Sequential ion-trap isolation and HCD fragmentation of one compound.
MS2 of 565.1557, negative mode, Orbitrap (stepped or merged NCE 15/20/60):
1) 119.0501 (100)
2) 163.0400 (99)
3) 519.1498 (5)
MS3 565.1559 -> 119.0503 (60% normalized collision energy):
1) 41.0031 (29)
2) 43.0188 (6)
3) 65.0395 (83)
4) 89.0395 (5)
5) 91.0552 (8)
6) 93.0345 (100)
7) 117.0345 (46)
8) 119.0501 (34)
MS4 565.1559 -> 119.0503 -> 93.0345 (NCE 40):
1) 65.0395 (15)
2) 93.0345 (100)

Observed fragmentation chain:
C26H29O14- -(C18H22O13)-> C8H7O- -(C2H2)-> C6H5O-
1. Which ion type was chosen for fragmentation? [M+HCOO]-
2. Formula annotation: C25H28O12
3. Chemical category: Hydrolyzable tannins
4. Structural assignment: COc1cc(C(=O)OCC2OC(Oc3ccccc3C=CC(=O)O)C(O)C(O)C2O)cc(OC)c1OC
